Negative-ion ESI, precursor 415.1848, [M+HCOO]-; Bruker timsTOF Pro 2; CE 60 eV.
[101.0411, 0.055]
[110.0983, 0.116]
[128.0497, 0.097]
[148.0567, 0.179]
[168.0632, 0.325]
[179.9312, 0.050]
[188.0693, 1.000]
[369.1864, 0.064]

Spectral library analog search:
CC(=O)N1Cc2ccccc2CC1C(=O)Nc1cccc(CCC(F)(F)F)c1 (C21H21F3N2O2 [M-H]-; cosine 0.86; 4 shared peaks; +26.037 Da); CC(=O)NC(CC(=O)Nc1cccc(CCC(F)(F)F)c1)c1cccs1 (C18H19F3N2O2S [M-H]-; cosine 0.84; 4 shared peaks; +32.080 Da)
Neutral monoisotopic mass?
370.1868
Formula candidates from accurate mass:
C19H25F3N2O2 (-0.6 ppm), C15H27N6O3P (-4.4 ppm), C18H31N2O2PS (+6.0 ppm), C19H28F2N2OS (-6.6 ppm), C17H27FN4O2S (+7.4 ppm); 59 CHNOPSFCl formulas within 10 ppm
Elemental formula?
C19H25F3N2O2
Which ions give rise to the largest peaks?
188.0693 C9H9F3N-; 168.0632 C9H8F2N-; 148.0567 C9H7FN-
Suggested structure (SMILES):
O=C(Nc1cccc(CCC(F)(F)F)c1)C1COCCN1C1CCCC1
